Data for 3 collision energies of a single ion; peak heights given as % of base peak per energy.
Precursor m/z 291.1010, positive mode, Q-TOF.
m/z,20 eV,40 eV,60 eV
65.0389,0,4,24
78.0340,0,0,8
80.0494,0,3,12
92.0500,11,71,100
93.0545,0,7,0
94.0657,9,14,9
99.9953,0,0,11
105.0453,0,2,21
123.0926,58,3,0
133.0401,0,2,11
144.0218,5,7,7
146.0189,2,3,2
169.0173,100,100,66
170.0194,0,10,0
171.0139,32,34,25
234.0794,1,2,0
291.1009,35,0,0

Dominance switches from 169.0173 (C7H6ClN2O+) to 92.0500 (C6H6N+) across the collision energy range.
ADDUCT: [M+H]+
FORMULA: C14H15ClN4O
SMILES: Cc1nccc(NC(=O)N(C)Cc2cccnc2)c1Cl
